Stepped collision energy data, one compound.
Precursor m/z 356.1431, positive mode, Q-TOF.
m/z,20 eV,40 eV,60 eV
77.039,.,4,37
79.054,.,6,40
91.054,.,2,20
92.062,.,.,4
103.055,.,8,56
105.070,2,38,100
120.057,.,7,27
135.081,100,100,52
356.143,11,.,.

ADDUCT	[M+H-H2O]+
FORMULA	C19H23N3O3S
SMILES	COc1ccc(-c2cc(C(=O)N3CCN(CC(N)=O)CC3)sc2C)cc1
NAME	2-{4-[4-(4-methoxyphenyl)-5-methylthiophene-2-carbonyl]piperazin-1-yl}acetamide
